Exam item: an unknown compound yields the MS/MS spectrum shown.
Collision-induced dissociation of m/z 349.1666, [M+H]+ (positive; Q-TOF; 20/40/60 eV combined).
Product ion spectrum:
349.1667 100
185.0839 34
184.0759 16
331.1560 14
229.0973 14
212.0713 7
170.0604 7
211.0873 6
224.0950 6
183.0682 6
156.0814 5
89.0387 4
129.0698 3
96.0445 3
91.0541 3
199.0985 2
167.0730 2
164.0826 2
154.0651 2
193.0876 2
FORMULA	C20H20N4O2
SMILES	Cc1ccc(C(=O)Nc2[nH]nc(C3CC3)c2C)cc1Oc1ccncc1
NAME	N-(3-cyclopropyl-4-methyl-1H-pyrazol-5-yl)-4-methyl-3-(pyridin-4-yloxy)benzamide
